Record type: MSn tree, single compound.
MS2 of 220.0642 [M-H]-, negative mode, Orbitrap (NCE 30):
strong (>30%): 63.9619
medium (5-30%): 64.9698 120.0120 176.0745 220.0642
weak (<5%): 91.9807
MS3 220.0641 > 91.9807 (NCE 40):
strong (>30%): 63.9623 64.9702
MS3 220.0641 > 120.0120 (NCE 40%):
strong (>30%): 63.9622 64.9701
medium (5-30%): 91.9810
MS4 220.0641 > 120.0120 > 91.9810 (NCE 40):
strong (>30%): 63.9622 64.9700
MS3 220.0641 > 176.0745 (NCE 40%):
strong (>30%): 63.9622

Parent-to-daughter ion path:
C8H14NO4S- -(C7H12O2)-> CH2NO2S-
C8H14NO4S- -(C5H8O2)-> C3H6NO2S- -(C2H4)-> CH2NO2S-
C8H14NO4S- -(CO2)-> C7H14NO2S-
Q: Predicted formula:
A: C8H15NO4S
Q: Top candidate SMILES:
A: CC(C)C(C(=O)O)N1CCCS1(=O)=O
